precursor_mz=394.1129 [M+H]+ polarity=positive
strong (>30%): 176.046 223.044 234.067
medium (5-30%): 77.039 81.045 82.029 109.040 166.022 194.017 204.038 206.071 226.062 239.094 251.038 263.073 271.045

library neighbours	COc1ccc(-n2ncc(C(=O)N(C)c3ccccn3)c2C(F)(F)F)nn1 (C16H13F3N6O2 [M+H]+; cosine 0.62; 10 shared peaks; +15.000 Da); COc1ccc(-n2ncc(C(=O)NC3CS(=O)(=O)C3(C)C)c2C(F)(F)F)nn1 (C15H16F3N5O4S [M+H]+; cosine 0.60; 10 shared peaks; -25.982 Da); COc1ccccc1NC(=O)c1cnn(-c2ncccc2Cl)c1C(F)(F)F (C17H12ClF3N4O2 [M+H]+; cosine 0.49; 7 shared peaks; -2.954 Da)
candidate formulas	C17H14F3N5O3 (+1.9 ppm), C20H11N9O (-7.7 ppm), C11H21F2N3O8S (+9.9 ppm); 146 CHNOPSFCl formulas within 10 ppm
formula	C17H14F3N5O3
fragments	271.045 C10H6F3N4O2+, 251.038 C10H5F2N4O2+, 109.040 C5H5N2O+, 81.045 C4H5N2+, 77.039 C6H5+
diagnostic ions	77.039 = phenyl
groups	amide, phenol, methoxy, benzene ring, pyrazole, trifluoromethyl
smiles	COc1ccc(-n2ncc(C(=O)Nc3cc(C)ccc3O)c2C(F)(F)F)nn1
name	N-(2-hydroxy-5-methylphenyl)-1-(6-methoxypyridazin-3-yl)-5-(trifluoromethyl)-1H-pyrazole-4-carboxamide
instrument	Bruker timsTOF Pro 2
collision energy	60 eV
ccs	187.9
